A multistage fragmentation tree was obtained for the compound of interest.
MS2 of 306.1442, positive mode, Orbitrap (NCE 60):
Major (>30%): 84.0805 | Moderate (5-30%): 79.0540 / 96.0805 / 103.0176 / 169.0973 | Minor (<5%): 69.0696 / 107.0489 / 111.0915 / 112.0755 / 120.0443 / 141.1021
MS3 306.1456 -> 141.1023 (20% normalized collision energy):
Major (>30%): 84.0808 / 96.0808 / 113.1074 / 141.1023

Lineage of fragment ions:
C15H20N3O4+ -(C8H7NO3)-> C7H13N2O+
Adduct: [M+H]+
Formula: C15H19N3O4
Smiles: CC1CCNC(=O)C1NC(=O)COc1ccc(C(N)=O)cc1
